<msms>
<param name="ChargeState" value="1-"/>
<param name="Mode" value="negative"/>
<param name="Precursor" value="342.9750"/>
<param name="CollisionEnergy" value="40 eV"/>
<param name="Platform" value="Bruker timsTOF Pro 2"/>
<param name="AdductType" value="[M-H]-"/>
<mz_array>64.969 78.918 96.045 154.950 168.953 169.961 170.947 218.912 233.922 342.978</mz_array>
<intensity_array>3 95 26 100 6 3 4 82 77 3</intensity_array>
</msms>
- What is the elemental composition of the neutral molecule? C12H13BrN2O3S
- Annotated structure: Cc1nc(C)c(CNS(=O)(=O)c2ccc(Br)cc2)o1
- Identify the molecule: 4-bromo-N-[(2,4-dimethyl-1,3-oxazol-5-yl)methyl]benzene-1-sulfonamide
